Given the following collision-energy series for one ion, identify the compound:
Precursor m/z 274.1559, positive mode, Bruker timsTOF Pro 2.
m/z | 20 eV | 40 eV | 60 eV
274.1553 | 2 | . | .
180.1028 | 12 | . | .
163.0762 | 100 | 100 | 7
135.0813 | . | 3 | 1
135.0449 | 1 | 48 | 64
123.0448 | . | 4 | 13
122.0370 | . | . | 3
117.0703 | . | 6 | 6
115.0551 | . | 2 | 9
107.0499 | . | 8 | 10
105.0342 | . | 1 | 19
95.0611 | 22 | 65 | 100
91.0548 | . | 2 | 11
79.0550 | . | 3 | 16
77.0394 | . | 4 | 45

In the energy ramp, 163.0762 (C10H11O2+) starts as the base peak and 95.0611 (C5H7N2+) ends as it.
Ion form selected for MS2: [M+H]+. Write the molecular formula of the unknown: C15H19N3O2. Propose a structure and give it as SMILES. Cc1n[nH]cc1CNCc1cccc2c1OCCCO2. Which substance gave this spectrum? [(3,4-dihydro-2H-1,5-benzodioxepin-6-yl)methyl][(3-methyl-1H-pyrazol-4-yl)methyl]amine.
